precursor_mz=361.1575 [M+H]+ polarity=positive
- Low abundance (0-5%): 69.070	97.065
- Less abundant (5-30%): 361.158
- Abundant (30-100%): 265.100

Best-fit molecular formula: C19H24N2O3S. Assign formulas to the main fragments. 265.100 C13H17N2O2S+; 69.070 C5H9+. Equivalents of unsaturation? 9. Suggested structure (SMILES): C1COC(CN(C(=O)C2CCCC2)c2nc3cc(OC)ccc3s2)C1. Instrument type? Orbitrap ID-X. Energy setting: 20% (normalized).
